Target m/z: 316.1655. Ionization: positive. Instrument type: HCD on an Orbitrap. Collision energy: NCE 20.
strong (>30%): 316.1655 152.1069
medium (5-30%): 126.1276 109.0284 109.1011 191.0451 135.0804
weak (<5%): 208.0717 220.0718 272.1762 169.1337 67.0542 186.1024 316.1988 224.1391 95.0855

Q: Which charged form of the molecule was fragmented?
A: [M+H]+
Q: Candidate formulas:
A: C17H21N3O3 (-0.2 ppm), C9H25N5O5S (+1.9 ppm), C12H22ClN7O (+2.5 ppm), C11H27Cl2N5O (-3.3 ppm); 16 CHNOPSFCl formulas within 5 ppm
Q: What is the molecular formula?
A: C17H21N3O3
Q: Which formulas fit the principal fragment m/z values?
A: 191.0451 C9H7N2O3+, 152.1069 C9H14NO+, 135.0804 C9H11O+, 126.1276 C8H16N+, 109.1011 C8H13+
Q: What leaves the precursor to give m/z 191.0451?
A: C8H15N
Q: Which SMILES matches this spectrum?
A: Cc1occc1-c1cc(NC(=O)N2CC3CCCCC3C2)no1
